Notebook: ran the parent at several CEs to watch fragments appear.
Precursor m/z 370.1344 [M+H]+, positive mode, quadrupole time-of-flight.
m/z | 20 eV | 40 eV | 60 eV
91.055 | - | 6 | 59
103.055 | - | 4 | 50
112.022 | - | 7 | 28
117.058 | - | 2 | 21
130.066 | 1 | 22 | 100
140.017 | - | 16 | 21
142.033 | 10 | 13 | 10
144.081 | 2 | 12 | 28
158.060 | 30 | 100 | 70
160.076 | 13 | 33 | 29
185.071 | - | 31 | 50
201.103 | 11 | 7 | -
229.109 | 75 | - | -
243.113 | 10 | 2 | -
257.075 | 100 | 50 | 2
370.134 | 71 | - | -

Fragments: 229.109 C12H13N4O+; 142.033 C6H8NOS+; 140.017 C6H6NOS+; 112.022 C5H6NS+; 91.055 C7H7+
Formula: C18H19N5O2S
Smiles: Cc1cccc(-n2cc(C(=O)N3CCOCC3c3nc(C)cs3)nn2)c1
